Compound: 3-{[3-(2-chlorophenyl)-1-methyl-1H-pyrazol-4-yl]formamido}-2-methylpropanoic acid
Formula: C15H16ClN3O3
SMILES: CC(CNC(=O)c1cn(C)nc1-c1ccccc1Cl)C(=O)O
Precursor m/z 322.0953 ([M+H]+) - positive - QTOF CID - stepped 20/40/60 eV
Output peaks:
<MZ>122.9998 128.0627 150.0110 155.0610 156.0678 163.9903 178.0060 184.0636 219.0326 304.0851</MZ>
<h>2 3 6 3 3 2 6 6 100 3</h>
